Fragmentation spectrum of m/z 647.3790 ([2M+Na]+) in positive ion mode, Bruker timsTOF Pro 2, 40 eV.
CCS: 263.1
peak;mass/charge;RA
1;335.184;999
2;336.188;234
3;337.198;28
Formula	C18H24N4O
Precursor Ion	C36H48N8NaO2+
Rdbe	9
